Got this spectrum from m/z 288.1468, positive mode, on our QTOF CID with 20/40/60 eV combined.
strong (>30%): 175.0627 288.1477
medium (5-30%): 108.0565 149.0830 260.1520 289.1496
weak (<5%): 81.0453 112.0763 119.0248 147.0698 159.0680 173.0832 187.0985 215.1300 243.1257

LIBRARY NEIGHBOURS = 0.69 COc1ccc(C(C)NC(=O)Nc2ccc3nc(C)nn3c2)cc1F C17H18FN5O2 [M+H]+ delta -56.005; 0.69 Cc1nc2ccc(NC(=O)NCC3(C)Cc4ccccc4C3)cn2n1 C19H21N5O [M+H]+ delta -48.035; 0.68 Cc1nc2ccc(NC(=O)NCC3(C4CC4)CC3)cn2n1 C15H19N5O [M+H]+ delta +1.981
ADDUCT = [M+H]+
FORMULA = C14H17N5O2
FRAGMENTS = 260.1520 C13H18N5O+, 243.1257 C13H15N4O+, 175.0627 C8H7N4O+, 173.0832 C9H9N4+, 159.0680 C8H7N4+, 149.0830 C7H9N4+
GROUPS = amide; lactam; pyridine
SMILES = Cc1nc2ccc(NC(=O)C3CCCCC(=O)N3)cn2n1
